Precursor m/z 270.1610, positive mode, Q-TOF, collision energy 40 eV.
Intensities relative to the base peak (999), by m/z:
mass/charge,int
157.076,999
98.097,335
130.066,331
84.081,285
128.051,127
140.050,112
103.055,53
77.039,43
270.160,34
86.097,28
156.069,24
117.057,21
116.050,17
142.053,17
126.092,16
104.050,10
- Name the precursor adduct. [M+H]+
- Best-matching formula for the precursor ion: C16H20N3O+
- Base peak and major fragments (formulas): 157.076 C10H9N2+; 140.050 C10H6N+; 128.051 C9H6N+; 98.097 C6H12N+; 84.081 C5H10N+
- Lost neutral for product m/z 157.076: C6H11NO
- Informative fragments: 84.081 = tetrahydropyridinium (piperidine type), 77.039 = phenyl
- What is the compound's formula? C16H19N3O
- Annotated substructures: amide; benzene ring; piperidine; pyrazole
- Molecule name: 2-(3-phenyl-1H-pyrazol-1-yl)-1-(piperidin-1-yl)ethan-1-one
- Give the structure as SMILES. C1CCN(C(=O)Cn2ccc(-c3ccccc3)n2)CC1
